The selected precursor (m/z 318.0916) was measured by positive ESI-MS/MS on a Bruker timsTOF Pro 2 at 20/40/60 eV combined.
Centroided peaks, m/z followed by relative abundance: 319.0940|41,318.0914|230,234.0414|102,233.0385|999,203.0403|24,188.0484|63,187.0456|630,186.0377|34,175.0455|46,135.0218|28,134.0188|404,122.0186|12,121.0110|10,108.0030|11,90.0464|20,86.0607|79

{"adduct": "[M+H]+", "neutral_mass": "317.0834", "fragments": "233.0385 C11H9N2O2S+, 187.0456 C11H9NS+, 86.0607 C4H8NO+", "formula": "C15H15N3O3S", "rdbe": "10", "smiles": "O=C1CCCN1CCc1nc(-c2ccc([N+](=O)[O-])cc2)cs1"}
